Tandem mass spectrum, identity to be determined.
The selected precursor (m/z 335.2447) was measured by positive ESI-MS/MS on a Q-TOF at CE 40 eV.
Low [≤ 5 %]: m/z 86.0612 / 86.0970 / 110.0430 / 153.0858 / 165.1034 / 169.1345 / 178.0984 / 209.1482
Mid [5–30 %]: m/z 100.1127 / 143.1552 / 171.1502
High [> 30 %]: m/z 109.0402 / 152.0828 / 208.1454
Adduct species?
[M+H]+
Which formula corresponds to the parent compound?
C18H30N4O2
Connectivity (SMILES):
Cc1nn(C(C)(C)C)cc1C(=O)N1CCN(CC(C)C)C(=O)C1C
